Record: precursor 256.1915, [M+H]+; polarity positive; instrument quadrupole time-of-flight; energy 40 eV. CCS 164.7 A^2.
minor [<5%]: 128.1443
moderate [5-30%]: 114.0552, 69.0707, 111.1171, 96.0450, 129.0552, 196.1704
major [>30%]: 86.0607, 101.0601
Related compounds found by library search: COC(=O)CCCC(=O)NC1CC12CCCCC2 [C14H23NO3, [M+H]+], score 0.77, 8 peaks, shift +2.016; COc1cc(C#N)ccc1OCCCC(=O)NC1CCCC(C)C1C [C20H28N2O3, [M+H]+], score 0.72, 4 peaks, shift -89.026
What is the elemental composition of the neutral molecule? C14H25NO3
Ion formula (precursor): C14H26NO3+
Structural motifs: ester, amide, methoxy
Connectivity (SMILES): C(CCC(=O)NC1CCC(C)(C)CC1)C(=O)OC
